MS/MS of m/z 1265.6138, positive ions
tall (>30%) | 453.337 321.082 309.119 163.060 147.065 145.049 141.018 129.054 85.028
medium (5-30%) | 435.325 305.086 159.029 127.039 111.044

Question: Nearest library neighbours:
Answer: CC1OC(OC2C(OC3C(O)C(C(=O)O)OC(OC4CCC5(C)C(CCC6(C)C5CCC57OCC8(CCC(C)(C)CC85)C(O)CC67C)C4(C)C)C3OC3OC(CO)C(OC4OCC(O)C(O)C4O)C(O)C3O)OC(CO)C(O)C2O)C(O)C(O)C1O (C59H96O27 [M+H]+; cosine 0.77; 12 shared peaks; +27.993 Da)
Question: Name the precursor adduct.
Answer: [M+H]+
Question: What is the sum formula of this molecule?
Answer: C60H96O28
Question: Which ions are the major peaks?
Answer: 309.119 C12H21O9+, 163.060 C6H11O5+, 145.049 C6H9O4+, 129.054 C6H9O3+, 85.028 C4H5O2+
Question: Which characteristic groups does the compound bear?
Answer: carboxylic acid; ester; alcohol; glycoside
Question: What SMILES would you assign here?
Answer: CC(=O)OC1C(OC(=O)C(C)C)C2(CO)C(CC1(C)C)C1=CCC3C4(C)CCC(OC5OC(C)C(OC6OC(C(=O)O)C(O)C(OC7OC(CO)C(O)C(O)C7OC7OC(CO)C(O)C(O)C7O)C6O)C(O)C5O)C(C)(C)C4CCC3(C)C1(C)C(O)C2O
Question: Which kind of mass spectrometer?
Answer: Orbitrap ID-X
Question: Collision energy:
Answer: NCE 20
